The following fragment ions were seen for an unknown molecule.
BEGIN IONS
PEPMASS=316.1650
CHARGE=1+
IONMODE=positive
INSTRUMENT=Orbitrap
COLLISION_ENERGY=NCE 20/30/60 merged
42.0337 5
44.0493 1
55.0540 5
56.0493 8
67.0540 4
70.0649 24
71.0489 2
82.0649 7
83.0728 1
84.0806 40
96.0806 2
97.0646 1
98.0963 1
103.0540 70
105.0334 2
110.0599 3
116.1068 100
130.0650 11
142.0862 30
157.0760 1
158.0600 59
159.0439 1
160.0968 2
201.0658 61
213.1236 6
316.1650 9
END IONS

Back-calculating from [M+H]+, 316.1650 - 1.0073 yields a neutral mass of 315.1577 Da.
Of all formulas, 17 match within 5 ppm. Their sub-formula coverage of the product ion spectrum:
C17H21N3O3 -1.8 ppm, 100%
C8H23FN7O3P -2.2 ppm, 83%
C10H18FN9O2 +3.1 ppm, 85%
Fragment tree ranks C17H21N3O3 first (-1.8 ppm, RDBE 9).
Consistent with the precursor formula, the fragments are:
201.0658 C11H9N2O2+, loss of C6H13NO
158.0600 C10H8NO+, loss of C7H14N2O2
142.0862 C7H12NO2+, loss of C10H10N2O
130.0650 C9H8N+, loss of C8H14N2O3
116.1068 C6H14NO+, loss of C11H8N2O2
84.0806 C5H10N+, loss of C12H12N2O3; tetrahydropyridinium (piperidine type)
82.0649 C5H8N+, loss of C12H14N2O3
70.0649 C4H8N+, loss of C13H14N2O3
56.0493 C3H6N+, loss of C14H16N2O3
Cleavage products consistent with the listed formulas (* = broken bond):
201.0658 *C(=O)NCc1coc(-c2ccccc2)n1
158.0600 *Cc1coc(-c2ccccc2)n1
142.0862 *C(=O)N1CCCC(OC)C1
116.1068 *N1CCCC(OC)C1
Everything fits c1cccc(-c2nc(CNC(=O)N3CCCC(OC)C3)co2)c1, a C17H21N3O3 molecule.
Chiral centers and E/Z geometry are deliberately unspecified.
